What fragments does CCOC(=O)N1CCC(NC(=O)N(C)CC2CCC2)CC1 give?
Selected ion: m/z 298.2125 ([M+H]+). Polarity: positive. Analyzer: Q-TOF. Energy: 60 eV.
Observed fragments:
w (0-5%): 127.0872 99.0546 82.0654 65.0391
m (5-30%): 128.0710 112.1133 100.1120 69.0701
s (30-100%): 84.0810
Collision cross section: 173.0
